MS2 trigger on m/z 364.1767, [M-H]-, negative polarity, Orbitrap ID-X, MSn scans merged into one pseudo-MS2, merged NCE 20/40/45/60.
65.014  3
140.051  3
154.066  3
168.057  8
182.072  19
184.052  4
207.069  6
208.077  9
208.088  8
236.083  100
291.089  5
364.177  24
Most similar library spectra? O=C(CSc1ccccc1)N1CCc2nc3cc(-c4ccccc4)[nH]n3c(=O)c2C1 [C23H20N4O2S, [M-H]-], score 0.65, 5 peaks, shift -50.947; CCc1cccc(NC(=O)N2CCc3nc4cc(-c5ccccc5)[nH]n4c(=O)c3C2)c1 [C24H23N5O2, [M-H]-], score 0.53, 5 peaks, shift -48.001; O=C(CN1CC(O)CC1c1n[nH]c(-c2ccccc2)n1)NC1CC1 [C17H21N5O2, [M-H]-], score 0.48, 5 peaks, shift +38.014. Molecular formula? C20H23N5O2. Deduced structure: CCN(CC)C(=O)N1CCc2nc3cc(-c4ccccc4)[nH]n3c(=O)c2C1. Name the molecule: N,N-diethyl-9-oxo-2-phenyl-1,5,6,9-tetrahydropyrazolo[1,5-a]pyrido[4,3-d]pyrimidine-7(8H)-carboxamide.
